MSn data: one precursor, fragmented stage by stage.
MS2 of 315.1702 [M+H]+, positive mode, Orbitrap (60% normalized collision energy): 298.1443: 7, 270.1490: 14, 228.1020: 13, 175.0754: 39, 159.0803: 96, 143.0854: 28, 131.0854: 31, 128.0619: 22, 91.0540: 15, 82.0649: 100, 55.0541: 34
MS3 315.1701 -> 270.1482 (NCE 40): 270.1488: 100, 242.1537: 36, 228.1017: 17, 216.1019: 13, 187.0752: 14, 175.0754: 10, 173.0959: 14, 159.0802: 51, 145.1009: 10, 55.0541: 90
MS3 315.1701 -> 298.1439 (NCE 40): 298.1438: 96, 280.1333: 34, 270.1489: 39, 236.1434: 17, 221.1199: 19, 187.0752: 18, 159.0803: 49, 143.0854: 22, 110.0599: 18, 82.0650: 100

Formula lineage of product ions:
C18H23N2O3+ -(CH3NO)-> C17H20NO2+
C18H23N2O3+ -(H3N)-> C18H20NO3+
Formula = C18H22N2O3
Class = Phenylpropanoids and polyketides > Coumarins and derivatives
Smiles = Cc1ccc2c(CN3CCC(C(N)=O)CC3)cc(=O)oc2c1C
